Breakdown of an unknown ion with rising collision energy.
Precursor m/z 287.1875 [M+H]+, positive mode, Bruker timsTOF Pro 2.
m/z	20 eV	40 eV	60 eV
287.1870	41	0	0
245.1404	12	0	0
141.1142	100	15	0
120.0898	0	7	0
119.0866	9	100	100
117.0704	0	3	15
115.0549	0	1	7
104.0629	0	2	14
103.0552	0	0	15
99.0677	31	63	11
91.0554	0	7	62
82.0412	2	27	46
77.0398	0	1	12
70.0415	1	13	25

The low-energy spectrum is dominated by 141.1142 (C6H13N4+), the high-energy spectrum by 119.0866 (C9H11+).
1. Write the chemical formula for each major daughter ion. 245.1404 C13H17N4O+; 141.1142 C6H13N4+; 119.0866 C9H11+; 117.0704 C9H9+; 104.0629 C8H8+; 103.0552 C8H7+; 99.0677 C3H7N4+; 91.0554 C7H7+
2. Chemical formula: C16H22N4O
3. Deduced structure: Cc1ccc(C)c(CC(=O)NCc2nncn2C(C)C)c1
